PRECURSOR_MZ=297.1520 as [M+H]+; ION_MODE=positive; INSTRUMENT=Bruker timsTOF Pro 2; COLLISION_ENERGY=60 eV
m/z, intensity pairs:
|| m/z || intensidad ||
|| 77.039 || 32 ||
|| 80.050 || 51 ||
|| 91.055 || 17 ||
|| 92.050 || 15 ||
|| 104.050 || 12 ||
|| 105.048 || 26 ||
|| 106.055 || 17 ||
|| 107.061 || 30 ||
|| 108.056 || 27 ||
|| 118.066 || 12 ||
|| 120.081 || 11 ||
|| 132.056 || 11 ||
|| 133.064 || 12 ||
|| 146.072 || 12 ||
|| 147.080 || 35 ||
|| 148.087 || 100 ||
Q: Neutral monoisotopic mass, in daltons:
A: 296.1437
Q: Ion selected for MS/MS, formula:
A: C17H18FN4+
Q: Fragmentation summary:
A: 148.087 C8H10N3+; 147.080 C8H9N3+; 133.064 C7H7N3+; 91.055 C7H7+; 77.039 C6H5+
Q: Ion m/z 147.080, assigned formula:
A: C8H9N3+
Q: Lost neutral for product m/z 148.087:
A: C9H8FN
Q: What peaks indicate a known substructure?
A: 91.055 = benzyl/tropylium, 77.039 = phenyl
Q: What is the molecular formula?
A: C17H17FN4
Q: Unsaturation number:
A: 11
Q: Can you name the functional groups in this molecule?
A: aniline nitrogen, benzene ring, pyridine, pyrazole, aryl fluoride
Q: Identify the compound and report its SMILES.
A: Cc1n[nH]c2ncc(CN3CCCc4ccc(F)cc43)cc12
